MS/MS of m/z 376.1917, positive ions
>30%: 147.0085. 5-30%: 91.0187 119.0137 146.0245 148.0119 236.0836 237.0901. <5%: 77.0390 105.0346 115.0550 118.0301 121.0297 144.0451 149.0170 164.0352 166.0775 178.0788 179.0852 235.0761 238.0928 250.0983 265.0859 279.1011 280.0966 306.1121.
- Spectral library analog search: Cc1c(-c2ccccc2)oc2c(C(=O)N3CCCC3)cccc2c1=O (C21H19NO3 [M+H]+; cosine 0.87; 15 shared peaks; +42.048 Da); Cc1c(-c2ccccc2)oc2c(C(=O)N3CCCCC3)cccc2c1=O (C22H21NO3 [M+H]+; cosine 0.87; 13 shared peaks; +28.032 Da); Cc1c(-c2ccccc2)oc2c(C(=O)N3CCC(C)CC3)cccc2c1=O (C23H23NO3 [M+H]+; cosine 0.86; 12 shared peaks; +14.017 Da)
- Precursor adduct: [M+H]+
- Monoisotopic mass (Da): 375.1834
- Best-fit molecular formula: C24H25NO3
- Marker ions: 105.0346 = benzoyl, 77.0390 = phenyl
- Tentative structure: Cc1c(-c2ccccc2)oc2c(C(=O)N(C(C)C)C3CCC3)cccc2c1=O
- MS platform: Bruker timsTOF Pro 2
- Which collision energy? 60 eV
- Collision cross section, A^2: 190.1
